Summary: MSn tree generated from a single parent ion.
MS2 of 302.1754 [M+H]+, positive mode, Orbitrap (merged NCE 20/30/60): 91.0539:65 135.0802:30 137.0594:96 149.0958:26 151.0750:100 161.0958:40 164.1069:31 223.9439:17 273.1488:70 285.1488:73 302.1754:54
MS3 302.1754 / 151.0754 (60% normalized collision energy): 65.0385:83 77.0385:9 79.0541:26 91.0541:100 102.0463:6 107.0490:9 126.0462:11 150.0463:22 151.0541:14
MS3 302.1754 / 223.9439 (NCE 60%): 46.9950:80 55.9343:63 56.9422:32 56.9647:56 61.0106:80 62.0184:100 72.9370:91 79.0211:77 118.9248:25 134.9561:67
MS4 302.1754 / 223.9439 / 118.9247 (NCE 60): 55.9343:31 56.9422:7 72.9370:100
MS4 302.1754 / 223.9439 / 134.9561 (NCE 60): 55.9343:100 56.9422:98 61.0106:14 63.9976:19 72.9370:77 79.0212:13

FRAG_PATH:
C18H24NO3+, minus C9H13NO gives C9H11O2+
Formula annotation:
C18H23NO3
Identify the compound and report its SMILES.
COC1=CCC2=C(CCNC2Cc2ccc(O)c(OC)c2)C1
